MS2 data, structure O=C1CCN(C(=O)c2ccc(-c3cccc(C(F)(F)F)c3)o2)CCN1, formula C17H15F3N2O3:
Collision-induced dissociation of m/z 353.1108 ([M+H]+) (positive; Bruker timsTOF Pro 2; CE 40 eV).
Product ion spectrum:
MAJOR (>30%): 183.0426 [C10H6F3+], 239.0324 [C12H6F3O2+], 282.0756 [C14H11F3NO2+]
MODERATE (5-30%): 98.0606 [C5H8NO+], 281.0907 [C14H12F3N2O+]
MINOR (<5%): 97.0770 [C5H9N2+]
CCS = 181.2
